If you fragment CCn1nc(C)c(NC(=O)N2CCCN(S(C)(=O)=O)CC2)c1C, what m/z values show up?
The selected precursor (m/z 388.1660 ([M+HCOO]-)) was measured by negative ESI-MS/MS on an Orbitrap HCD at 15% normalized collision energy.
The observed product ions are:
44.998,58
177.070,79
342.115,11
342.160,100
